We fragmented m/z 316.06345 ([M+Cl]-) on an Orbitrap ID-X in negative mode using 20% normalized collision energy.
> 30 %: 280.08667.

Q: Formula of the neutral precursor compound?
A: C11H15N5O2S
Q: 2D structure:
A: CS(=O)(=O)NC1CC(Nc2ncnc3[nH]ccc23)C1
